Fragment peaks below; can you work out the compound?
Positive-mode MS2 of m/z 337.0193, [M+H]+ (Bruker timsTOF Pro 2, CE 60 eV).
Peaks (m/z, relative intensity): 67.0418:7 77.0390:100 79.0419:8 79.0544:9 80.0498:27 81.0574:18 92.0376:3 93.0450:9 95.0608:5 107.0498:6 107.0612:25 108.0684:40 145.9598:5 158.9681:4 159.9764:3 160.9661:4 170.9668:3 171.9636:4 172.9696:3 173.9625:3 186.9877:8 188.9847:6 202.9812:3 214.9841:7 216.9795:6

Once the [M+H]+ adduct is accounted for, M = 337.0193 - 1.0073 = 336.0120 Da.
Allowing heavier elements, C14H13BrN2O3 fits at +3.2 ppm (RDBE 9).
Assign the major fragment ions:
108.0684 C6H8N2+, loss of C8H6BrO3
107.0612 C6H7N2+, loss of C8H7BrO3
81.0574 C5H7N+, loss of C9H7BrNO3
80.0498 C5H6N+, loss of C9H8BrNO3
77.0390 C6H5+, loss of C8H9BrN2O3; phenyl
Fragmentation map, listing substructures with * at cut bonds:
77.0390 *c1ccccc1
Final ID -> Cn1cc(Br)cc(NC(=O)COc2ccccc2)c1=O | C14H13BrN2O3
